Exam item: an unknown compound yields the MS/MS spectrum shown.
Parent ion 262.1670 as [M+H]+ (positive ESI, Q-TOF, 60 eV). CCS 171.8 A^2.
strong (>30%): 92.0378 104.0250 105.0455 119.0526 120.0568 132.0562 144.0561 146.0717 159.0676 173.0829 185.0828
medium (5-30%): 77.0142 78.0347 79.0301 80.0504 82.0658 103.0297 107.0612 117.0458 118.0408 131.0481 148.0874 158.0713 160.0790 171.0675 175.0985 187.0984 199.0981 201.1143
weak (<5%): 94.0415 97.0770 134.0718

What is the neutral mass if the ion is [M+H]+? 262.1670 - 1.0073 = 261.1597 Da.
With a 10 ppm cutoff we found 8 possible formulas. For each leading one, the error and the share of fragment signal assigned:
C10H20FN5O2 -1.5 ppm, 10%
C13H19N5O +2.9 ppm, 85%
C11H24N3O2P -3.4 ppm, 10%
C8H19F4N5 +7.9 ppm, 14%
C8H19F4N5 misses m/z 175.0985; C13H19N5O gets it as C9H11N4+.
The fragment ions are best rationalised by C13H19N5O (delta +2.9 ppm, RDBE 7).
Major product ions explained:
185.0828 C10H9N4+, loss of C3H11NO
173.0829 C9H9N4+, loss of C4H11NO
159.0676 C8H7N4+, loss of C5H13NO
146.0717 C8H8N3+, loss of C5H12N2O
144.0561 C8H6N3+, loss of C5H14N2O
132.0562 C7H6N3+, loss of C6H14N2O
120.0568 C6H6N3+, loss of C7H14N2O
105.0455 C6H5N2+, loss of C7H15N3O
104.0250 C5H2N3+, loss of C8H18N2O
Record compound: 2-ethyl-6-[2-(hydroxymethyl)-4-methylpiperazin-1-yl]pyrimidine-4-carbonitrile [C13H19N5O] CCc1nc(C#N)cc(N2CCN(C)CC2CO)n1
